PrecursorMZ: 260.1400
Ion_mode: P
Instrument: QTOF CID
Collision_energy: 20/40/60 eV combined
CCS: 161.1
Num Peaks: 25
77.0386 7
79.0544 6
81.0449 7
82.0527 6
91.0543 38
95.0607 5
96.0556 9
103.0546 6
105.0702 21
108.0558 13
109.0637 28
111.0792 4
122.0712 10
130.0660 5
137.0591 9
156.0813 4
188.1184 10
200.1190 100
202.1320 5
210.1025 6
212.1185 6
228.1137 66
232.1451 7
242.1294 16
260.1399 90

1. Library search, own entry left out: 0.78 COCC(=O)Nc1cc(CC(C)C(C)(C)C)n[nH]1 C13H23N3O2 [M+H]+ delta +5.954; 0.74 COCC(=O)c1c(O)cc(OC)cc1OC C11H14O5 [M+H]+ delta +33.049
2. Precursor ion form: [M+H]+
3. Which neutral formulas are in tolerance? C14H17N3O2 (+2.5 ppm), C13H22ClNO2 (-4.6 ppm), C8H19F2N3O4 (-6.3 ppm), C7H14FN9O (+8.4 ppm); 12 CHNOPSFCl formulas within 10 ppm
4. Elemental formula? C14H17N3O2
5. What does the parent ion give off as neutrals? H2O (water) to 242.1294, CH4O (methanol) to 228.1137
6. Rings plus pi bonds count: 8
7. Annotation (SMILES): COCC(=O)Nc1cc(CCc2ccccc2)n[nH]1
